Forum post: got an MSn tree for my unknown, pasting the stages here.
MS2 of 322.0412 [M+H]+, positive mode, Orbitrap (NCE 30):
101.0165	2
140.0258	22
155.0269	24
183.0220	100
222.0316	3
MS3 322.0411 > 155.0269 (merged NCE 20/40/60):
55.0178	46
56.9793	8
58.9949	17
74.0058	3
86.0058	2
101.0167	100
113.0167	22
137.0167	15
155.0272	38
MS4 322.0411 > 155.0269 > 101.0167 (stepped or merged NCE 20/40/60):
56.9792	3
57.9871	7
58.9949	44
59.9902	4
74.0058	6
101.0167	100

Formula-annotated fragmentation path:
C14H13ClN3O2S+ -(C8H6ClNO)-> C6H7N2OS+ -(C3H2O)-> C3H5N2S+
Question: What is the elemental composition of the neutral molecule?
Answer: C14H12ClN3O2S
Question: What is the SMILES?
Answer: O=C(Nc1nccs1)C1CC(=O)N(c2cccc(Cl)c2)C1
Question: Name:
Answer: 1-(3-chlorophenyl)-5-oxo-N-(1,3-thiazol-2-yl)-3-pyrrolidinecarboxamide
